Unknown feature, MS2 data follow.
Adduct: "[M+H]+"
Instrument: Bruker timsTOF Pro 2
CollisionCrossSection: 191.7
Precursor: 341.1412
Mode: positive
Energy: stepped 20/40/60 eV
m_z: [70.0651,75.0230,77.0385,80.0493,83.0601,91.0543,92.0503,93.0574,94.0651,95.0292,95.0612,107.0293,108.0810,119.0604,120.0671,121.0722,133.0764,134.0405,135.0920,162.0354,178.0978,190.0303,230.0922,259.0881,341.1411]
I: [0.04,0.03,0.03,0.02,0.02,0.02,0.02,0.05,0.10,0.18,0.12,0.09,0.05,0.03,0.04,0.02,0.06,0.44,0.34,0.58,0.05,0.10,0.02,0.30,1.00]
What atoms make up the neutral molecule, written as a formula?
C18H17FN4O2
Name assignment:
3-(3-fluorophenyl)-5-[2-(1-methyl-1H-pyrazol-4-yl)pyrrolidine-1-carbonyl]-1,2-oxazole
Which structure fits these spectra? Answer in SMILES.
c1c(-c2cccc(F)c2)noc1C(=O)N1CCCC1c1cnn(C)c1
